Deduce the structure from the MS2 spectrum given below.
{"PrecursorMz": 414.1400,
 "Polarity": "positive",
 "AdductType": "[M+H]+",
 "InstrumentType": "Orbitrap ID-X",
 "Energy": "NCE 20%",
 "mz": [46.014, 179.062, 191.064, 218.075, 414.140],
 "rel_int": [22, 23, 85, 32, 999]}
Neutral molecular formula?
C22H24ClN3OS
Putative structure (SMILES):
Cn1cc(-c2cccs2)nc1CCNC(=O)C1(c2ccc(Cl)cc2)CCCC1
